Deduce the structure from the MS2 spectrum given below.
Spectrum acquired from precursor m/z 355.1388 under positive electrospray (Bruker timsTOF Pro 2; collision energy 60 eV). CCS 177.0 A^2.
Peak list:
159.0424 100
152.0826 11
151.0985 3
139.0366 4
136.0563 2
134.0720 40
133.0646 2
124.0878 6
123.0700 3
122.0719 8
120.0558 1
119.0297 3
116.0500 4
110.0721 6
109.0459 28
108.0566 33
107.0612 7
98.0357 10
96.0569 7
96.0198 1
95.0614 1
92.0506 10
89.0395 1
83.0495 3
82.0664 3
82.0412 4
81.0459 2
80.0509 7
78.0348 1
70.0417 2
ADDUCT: [M+H]+
FORMULA: C16H17F3N4O2
SMILES: O=C(Cc1ccccc1C(F)(F)F)NCC1CCC(c2ncn[nH]2)O1
